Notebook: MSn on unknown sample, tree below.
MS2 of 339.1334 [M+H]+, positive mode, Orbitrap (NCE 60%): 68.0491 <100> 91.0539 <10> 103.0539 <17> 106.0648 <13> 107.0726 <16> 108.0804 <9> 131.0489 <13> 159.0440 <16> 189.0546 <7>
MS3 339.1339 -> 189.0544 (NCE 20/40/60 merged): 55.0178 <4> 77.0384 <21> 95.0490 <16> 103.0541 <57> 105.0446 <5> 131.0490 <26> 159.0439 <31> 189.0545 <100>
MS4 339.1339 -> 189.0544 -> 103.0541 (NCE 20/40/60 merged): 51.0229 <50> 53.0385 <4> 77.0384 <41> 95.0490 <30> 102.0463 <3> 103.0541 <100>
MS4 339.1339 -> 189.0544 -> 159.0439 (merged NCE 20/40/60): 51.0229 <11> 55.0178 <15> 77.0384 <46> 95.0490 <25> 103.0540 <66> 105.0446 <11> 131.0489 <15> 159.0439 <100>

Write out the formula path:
C19H19N2O4+ -(C8H10N2O)-> C11H9O3+ -(C3H2O3)-> C8H7+
C19H19N2O4+ -(C8H10N2O)-> C11H9O3+ -(CH2O)-> C10H7O2+
Question: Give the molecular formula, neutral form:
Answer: C19H18N2O4
Question: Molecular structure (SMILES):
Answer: C(=O)(NCC#CCOc1ccc2c(c1)OCO2)Nc1ccccc1C
